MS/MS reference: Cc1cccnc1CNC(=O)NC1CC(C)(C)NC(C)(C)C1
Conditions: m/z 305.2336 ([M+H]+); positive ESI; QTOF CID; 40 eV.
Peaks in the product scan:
strong (>30%): 106.0659 [C7H8N+],149.0716 [C8H9N2O+],183.1498 [C10H19N2O+] | medium (5-30%): 81.0708 [C6H9+],110.0609 [C6H8NO+],123.0923 [C7H11N2+],123.1174 [C9H15+] | weak (<5%): 77.0397 [C6H5+],79.0552 [C6H7+],84.0455 [C4H6NO+],84.0822 [C5H10N+],140.1442 [C9H18N+]
CCS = 176.4
